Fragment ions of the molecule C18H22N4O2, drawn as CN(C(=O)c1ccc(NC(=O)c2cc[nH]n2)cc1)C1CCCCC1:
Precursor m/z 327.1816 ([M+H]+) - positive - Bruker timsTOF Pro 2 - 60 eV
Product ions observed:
65.0391:3 77.0388:3 92.0502:16 93.0338:3 94.0656:11 95.0247:100 118.0534:5 120.0453:74 121.0297:9 133.0763:4 146.0240:3 151.0874:4 159.0560:5
